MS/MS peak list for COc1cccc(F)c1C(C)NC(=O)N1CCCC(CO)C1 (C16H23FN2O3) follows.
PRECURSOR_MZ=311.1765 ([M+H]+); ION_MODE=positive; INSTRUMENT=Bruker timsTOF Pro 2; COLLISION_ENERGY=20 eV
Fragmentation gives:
- 98.097 (5) "C6H12N+"
- 116.108 (64) "C6H14NO+"
- 142.087 (38) "C7H12NO2+"
- 153.072 (100) "C9H10FO+"
- 159.114 (66) "C7H15N2O2+"
- 185.129 (9) "C9H17N2O2+"
- 311.177 (44) "C16H24FN2O3+"
Ion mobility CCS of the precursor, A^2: 169.4
